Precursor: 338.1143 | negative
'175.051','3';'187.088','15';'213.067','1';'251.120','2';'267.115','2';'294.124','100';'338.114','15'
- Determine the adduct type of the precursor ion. [M-H]-
- From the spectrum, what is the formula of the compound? C18H17N3O4
- Fragment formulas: 294.124 C17H16N3O2-, 187.088 C11H11N2O-
- Suggested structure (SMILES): Cc1ccc(N2CCC(NC(=O)c3ccc(C(=O)O)nc3)C2=O)cc1
- Instrument: Bruker timsTOF Pro 2
- Energy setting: 20 eV
- Collision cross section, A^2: 197.0
